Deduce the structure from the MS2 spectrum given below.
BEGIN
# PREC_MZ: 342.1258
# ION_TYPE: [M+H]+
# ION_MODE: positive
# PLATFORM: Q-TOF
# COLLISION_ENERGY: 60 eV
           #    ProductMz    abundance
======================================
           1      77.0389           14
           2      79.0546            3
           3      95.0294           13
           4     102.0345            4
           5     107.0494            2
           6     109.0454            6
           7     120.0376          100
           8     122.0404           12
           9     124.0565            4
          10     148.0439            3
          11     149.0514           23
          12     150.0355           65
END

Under [M+H]+, neutral M equals 342.1258 - 1.0073 = 341.1185 Da.
65 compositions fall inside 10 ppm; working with C18H16FN3O3 (+2.8 ppm; RDBE 12).
Observed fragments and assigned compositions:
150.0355 C8H5FNO+, loss of C10H12N2O2
149.0514 C8H6FN2+, loss of C10H11NO3
124.0565 C7H7FN+, loss of C11H10N2O3
122.0404 C7H5FN+, loss of C11H12N2O3
109.0454 C7H6F+, loss of C11H11N3O3; fluorobenzyl
95.0294 C6H4F+, loss of C12H13N3O3
77.0389 C6H5+, loss of C12H12FN3O3; phenyl
Portions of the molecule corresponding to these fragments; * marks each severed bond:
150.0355 *C(=O)NC(*)c1ccccc1F
124.0565 *NC(*)c1ccccc1F
122.0404 *NC(*)c1ccccc1F
109.0454 *C(*)c1ccccc1F
Compound: Cc1nc(C(NC(=O)COc2ccccc2)c2ccccc2F)no1; Formula: C18H16FN3O3
